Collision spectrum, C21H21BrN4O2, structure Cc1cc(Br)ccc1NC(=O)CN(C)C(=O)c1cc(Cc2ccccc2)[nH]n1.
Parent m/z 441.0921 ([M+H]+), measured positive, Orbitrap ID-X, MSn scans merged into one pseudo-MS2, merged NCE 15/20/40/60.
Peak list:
51.0229=17;
53.0022=26 <C3HO+>;
79.0177=73;
91.0541=5 <C7H7+>;
125.0345=6;
185.0709=35 <C11H9N2O+>;
203.0815=100 <C11H11N2O2+>;
228.1132=49 <C13H14N3O+>;
256.1080=66 <C14H14N3O2+>
